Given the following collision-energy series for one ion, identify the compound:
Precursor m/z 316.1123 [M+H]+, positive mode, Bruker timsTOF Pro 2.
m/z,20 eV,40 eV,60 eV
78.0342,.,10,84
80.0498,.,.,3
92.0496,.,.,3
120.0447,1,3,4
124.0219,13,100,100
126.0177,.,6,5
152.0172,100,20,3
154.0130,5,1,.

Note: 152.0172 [C7H6NOS+] is the top peak at low CE, replaced by 124.0219 [C6H6NS+] once the energy is high.
Formula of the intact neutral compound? C16H17N3O2S. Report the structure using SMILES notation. CN(C)C(=O)c1ccc(NC(=O)CSc2ccccn2)cc1.
